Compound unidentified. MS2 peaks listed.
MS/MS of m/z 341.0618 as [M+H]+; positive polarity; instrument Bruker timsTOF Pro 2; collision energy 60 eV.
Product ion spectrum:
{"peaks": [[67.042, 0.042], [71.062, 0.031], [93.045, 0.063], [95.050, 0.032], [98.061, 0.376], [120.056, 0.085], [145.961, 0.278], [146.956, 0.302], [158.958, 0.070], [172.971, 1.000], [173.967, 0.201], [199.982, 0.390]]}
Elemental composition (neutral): C13H17BrN4O2
Molecular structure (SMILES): O=C(C1CCCO1)N1CCN(c2ncncc2Br)CC1
